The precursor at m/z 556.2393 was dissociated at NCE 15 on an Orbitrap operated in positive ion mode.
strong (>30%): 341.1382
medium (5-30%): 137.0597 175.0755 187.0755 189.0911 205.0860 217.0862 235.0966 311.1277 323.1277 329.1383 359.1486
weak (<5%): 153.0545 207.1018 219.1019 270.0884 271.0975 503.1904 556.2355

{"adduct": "[M+NH4]+", "candidate_formulas": "C20H33ClF2N8O3S (+0.3 ppm), C26H34O12 (+0.8 ppm), C25H35N2O9P (-4.7 ppm); 227 CHNOPSFCl formulas within 5 ppm", "formula": "C26H34O12", "precursor_ion": "C26H38NO12+", "class": "Lignans, neolignans and related compounds > Lignan glycosides", "groups": "phenol, alcohol, methoxy, glycoside, benzene ring", "name": "challenge-125", "smiles": "COc1cc(C(O)C2COC(c3ccc(OC4OC(CO)C(O)C(O)C4O)c(OC)c3)C2CO)ccc1O"}
